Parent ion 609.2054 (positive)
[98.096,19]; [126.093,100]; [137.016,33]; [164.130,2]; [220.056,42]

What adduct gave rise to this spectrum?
[2M+H]+
Formula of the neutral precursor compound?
C14H16N4O2S
Assign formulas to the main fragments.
137.016 C6H5N2S+; 126.093 C7H12NO+; 98.096 C6H12N+
Connectivity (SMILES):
O=C(NC(C)CN1CCCC1=O)c1nc2cccnc2s1
Instrument:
Bruker timsTOF Pro 2
CE:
60 eV
Collision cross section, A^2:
232.1
